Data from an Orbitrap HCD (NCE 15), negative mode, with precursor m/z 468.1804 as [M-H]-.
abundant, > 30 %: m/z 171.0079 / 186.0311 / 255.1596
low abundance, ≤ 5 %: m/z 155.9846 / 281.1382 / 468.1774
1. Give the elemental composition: C24H28ClN5O3
2. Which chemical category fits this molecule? Piperazines
3. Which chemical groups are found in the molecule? methoxy, tertiary amine, urea, benzene ring, pyridine, piperazine, aryl chloride
4. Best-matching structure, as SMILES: COc1cc(OC)c(NC(=O)Nc2ccc3nc(N4CCN(C)CC4)cc(C)c3c2)cc1Cl
5. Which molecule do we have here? 1-(5-chloro-2,4-dimethoxyphenyl)-3-[4-methyl-2-(4-methylpiperazin-1-yl)quinolin-6-yl]urea
